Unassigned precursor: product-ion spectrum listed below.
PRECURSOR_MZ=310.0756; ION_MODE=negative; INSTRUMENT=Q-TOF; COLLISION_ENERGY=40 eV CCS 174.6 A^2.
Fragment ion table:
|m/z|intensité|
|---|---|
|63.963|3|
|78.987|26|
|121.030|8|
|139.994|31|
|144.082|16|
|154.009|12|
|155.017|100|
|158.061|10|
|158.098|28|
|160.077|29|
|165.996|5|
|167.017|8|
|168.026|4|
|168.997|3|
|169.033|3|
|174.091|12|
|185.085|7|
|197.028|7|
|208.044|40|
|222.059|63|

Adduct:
[M-H]-
Proposed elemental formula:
C14H17NO5S
Functional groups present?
carboxylic acid, amide, benzene ring
Annotation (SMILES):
CC(C(=O)O)N(C(=O)c1ccc(S(C)(=O)=O)cc1)C1CC1
